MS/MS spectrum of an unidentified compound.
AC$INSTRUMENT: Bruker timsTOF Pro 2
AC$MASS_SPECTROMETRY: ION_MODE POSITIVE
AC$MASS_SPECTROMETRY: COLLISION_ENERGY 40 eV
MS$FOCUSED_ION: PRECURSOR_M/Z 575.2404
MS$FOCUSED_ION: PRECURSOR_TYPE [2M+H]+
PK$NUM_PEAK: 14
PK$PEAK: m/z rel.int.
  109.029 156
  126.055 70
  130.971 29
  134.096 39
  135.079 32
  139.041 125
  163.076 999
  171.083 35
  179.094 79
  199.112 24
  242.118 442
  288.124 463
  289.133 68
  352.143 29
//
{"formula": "C16H17NO4", "smiles": "c1(C)cc(C(NC(=O)c2ccc(C)o2)C(=O)O)ccc1C"}
